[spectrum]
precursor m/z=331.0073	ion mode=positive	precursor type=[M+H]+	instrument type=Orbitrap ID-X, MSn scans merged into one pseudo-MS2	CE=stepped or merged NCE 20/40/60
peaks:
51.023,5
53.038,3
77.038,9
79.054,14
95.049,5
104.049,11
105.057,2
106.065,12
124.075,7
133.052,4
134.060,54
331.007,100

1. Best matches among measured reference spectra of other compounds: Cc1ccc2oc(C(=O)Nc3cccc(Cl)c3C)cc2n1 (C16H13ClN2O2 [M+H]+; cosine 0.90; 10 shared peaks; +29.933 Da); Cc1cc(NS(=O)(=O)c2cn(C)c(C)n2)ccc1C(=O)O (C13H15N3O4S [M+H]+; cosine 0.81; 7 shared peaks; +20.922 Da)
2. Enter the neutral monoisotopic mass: 330.0004
3. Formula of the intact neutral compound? C15H11BrN2O2
4. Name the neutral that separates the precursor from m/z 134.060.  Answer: C7H4BrNO
5. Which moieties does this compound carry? amide, benzene ring, pyridine, furan, aryl bromide
6. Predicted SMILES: Cc1ccc2oc(C(=O)Nc3cccc(Br)c3)cc2n1
